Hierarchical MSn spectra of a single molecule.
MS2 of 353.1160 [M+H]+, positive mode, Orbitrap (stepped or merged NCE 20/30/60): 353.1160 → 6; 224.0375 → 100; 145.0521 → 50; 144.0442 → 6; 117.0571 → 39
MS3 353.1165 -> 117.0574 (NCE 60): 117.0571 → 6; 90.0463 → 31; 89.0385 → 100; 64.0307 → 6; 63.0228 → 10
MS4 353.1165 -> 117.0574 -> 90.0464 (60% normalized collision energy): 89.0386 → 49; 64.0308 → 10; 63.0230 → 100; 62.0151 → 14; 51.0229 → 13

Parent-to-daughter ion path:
C16H21N2O5S+ -(C8H14NO5S)-> C8H7N+ -(CHN)-> C7H6+
formula	C16H20N2O5S
smiles	N1(S(C)(=O)=O)CCc2cc(C(=O)N3CCCC(C(=O)O)C3)ccc21
